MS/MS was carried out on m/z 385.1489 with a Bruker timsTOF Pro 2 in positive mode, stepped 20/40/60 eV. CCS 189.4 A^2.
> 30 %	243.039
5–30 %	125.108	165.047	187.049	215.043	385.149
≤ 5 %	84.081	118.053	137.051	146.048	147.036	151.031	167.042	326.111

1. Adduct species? [M+H]+
2. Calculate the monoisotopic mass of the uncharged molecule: 384.1409
3. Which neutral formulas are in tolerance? C19H23ClF2N2O2 (0.0 ppm), C17H19F3N4O3 (+1.8 ppm), C16H24ClF3N2O3 (-2.9 ppm), C10H22F2N10S2 (-5.8 ppm), C13H24N2O11 (+9.4 ppm); 120 CHNOPSFCl formulas within 10 ppm
4. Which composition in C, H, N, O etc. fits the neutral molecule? C17H19F3N4O3
5. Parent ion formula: C17H20F3N4O3+
6. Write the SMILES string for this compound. n1(CC(F)(F)F)c(=O)[nH]c2cc(C(=O)N3CCC(C)(C(=O)NC)C3)ccc21
